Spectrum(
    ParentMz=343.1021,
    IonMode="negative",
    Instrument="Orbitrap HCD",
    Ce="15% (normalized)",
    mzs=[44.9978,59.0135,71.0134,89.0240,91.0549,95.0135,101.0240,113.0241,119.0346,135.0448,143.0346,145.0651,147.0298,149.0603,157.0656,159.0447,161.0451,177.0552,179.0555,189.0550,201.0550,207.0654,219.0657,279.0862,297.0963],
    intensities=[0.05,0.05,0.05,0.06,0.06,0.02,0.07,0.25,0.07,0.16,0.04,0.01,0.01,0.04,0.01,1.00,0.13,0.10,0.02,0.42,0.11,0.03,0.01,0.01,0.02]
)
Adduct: [M+HCOO]-
Formula: C14H18O7
Fragments: 189.0550 C11H9O3-; 159.0447 C10H7O2-; 113.0241 C5H5O3-
Smiles: O=C(Cc1ccccc1)OC1C(O)OC(CO)C(O)C1O
